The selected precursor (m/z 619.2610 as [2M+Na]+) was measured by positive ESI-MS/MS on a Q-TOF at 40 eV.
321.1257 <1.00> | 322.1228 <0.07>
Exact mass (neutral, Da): 298.1351
What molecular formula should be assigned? C14H22N2O3S
